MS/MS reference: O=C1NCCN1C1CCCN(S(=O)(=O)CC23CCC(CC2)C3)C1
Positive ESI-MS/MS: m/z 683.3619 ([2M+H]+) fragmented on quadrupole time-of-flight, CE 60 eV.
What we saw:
84.0811:4[C5H10N+] 94.0780:2[C7H10+] 109.1016:38[C8H13+] 165.0907:3 168.1141:12[C8H14N3O+] 170.1297:4[C8H16N3O+] 192.1760:13 198.0702:29[C8H12N3OS+] 278.2235:100
CCS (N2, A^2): 261.9
